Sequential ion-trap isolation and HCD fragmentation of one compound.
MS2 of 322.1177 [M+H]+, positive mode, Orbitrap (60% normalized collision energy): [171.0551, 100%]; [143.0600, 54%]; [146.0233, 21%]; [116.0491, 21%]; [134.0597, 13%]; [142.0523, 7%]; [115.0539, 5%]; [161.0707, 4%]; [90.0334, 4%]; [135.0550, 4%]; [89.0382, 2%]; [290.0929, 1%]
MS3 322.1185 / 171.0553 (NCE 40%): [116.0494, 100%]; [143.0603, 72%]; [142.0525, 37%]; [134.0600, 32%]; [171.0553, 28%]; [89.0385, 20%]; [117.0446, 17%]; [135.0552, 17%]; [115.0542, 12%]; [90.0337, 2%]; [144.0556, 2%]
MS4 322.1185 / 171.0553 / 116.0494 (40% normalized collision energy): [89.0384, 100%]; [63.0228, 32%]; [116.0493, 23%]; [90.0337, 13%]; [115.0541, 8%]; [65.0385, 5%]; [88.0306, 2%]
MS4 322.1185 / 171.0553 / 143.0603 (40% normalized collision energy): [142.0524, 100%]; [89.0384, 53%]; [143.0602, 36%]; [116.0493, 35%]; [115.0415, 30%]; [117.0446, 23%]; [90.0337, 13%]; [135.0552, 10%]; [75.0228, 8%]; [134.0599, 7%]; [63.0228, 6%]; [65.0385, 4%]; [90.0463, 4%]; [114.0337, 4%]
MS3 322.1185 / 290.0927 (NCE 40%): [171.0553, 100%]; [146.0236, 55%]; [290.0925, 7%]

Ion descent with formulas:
C18H16N3O3+, minus C8H9NO2 gives C10H7N2O+, minus C2HNO gives C8H6N+
C18H16N3O3+, minus C8H9NO2 gives C10H7N2O+, minus CO gives C9H7N2+
C18H16N3O3+, minus CH4O gives C17H12N3O2+
FORMULA: C18H15N3O3
SMILES: n1(-c2ccc(C(=O)Nc3ccccc3C(=O)OC)cc2)cccn1
NAME: methyl 2-[4-(1H-pyrazol-1-yl)benzamido]benzoate
